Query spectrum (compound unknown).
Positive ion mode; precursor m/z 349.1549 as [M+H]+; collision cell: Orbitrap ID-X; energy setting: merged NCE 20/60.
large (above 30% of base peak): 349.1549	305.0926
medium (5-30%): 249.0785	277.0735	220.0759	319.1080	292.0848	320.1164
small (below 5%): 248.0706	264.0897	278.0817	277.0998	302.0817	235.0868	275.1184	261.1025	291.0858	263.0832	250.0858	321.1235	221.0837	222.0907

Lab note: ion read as [M+H]+, so M = 349.1549 - 1.0073 = 348.1476 Da.
My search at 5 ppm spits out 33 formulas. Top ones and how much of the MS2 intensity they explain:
C21H20N2O3 +0.7 ppm, 93%
C13H21F5N2O3 +1.1 ppm, 93%
C13H24N4O5S +2.5 ppm, 87%
Rather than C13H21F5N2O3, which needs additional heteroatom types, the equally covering C21H20N2O3 is selected (+0.7 ppm, RDBE 13).
Major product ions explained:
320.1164 C19H16N2O3+, loss of C2H5
319.1080 C19H15N2O3+, loss of C2H6
305.0926 C18H13N2O3+, loss of C3H8
292.0848 C17H12N2O3+, loss of C4H9
277.0735 C17H11NO3+, loss of C4H10N
249.0785 C16H11NO2+, loss of C5H10NO
220.0759 C15H10NO+, loss of C6H11NO2
Likely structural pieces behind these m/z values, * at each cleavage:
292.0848 *N(*)c1cc2oc(=O)c(-c3nc4ccccc4o3)cc2cc1C
277.0735 *c1cc2oc(=O)c(-c3nc4ccccc4o3)cc2cc1C
Everything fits EMI56, C21H20N2O3, SMILES CCN(CC)c1cc2oc(=O)c(-c3nc4ccccc4o3)cc2cc1C.
